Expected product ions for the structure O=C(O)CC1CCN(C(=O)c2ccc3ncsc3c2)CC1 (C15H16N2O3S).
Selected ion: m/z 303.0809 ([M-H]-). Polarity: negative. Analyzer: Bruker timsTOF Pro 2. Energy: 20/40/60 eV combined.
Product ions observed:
303.081 999
134.007 686
259.091 363
124.076 40
